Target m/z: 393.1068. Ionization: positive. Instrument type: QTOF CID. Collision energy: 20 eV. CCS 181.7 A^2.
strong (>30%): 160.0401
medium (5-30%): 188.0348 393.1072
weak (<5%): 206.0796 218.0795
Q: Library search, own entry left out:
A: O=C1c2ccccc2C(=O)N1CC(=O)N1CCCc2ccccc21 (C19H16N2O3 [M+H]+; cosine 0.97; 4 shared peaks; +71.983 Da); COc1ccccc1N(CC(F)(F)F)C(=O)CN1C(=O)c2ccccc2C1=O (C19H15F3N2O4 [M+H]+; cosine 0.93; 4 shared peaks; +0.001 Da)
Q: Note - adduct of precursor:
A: [M+H]+
Q: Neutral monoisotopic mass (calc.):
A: 392.0984
Q: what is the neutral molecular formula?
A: C19H15F3N2O4
Q: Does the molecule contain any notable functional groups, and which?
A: amide; imide; methoxy; benzene ring; trifluoromethyl
Q: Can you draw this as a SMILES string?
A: COc1ccc(N(CC(F)(F)F)C(=O)CN2C(=O)c3ccccc3C2=O)cc1
